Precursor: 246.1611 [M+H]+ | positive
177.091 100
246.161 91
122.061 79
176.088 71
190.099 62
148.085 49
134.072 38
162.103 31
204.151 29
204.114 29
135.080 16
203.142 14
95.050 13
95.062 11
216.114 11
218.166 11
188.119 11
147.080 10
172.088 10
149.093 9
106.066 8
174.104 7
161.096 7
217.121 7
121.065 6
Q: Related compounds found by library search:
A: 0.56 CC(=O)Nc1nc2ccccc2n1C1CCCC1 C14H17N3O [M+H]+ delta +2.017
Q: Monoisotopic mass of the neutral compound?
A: 245.1528
Q: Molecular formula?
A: C14H19N3O
Q: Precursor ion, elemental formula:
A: C14H20N3O+
Q: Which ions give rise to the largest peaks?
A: 216.114 C12H14N3O+, 204.151 C12H18N3+, 204.114 C11H14N3O+, 190.099 C10H12N3O+, 177.091 C9H11N3O+, 162.103 C9H12N3+, 134.072 C7H8N3+, 95.050 C6H7O+
Q: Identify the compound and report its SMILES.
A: Cc1cc(-c2nnc3n2CC(C)(C)CC3)c(C)o1
Q: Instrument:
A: Bruker timsTOF Pro 2
Q: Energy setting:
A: 40 eV
Q: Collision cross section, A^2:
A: 159.1
